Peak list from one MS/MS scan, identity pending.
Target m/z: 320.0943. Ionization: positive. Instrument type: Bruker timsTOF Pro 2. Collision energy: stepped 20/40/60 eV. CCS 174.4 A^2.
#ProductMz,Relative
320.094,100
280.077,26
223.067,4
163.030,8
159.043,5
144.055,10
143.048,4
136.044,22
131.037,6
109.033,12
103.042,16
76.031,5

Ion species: [M+H]+. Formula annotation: C17H10FN5O. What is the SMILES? N#CCn1c(=O)n2nc(-c3ccc(F)cc3)nc2c2ccccc21.
